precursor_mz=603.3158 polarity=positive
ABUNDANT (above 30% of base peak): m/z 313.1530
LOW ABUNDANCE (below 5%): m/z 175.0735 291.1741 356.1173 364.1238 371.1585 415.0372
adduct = [2M+Na]+
formula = C16H22N2O3
fragments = 313.1530 C16H22N2NaO3+
smiles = CC(NC(=O)NC1CCOc2ccccc21)C1CCCO1
name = 1-(3,4-dihydro-2H-1-benzopyran-4-yl)-3-[1-(oxolan-2-yl)ethyl]urea
instrument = Bruker timsTOF Pro 2
collision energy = 40 eV
ccs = 239.0
